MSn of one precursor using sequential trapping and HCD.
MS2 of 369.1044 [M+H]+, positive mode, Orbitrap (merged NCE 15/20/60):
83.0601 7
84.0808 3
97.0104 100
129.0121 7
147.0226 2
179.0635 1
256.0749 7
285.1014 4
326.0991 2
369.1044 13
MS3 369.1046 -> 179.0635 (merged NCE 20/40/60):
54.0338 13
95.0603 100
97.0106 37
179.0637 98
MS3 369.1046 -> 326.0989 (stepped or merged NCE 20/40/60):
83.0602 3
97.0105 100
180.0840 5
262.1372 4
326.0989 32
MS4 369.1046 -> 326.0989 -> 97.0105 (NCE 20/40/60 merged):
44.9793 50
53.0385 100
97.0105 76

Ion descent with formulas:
C15H21N4O3S2+ -(C6H10N2O3S)-> C9H11N2S+
C15H21N4O3S2+ -(CHNO)-> C14H20N3O2S2+ -(C9H15N3O2S)-> C5H5S+
FORMULA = C15H20N4O3S2
SMILES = Cn1ccnc1S(=O)(=O)C1CCN(C(=O)NCc2cccs2)CC1
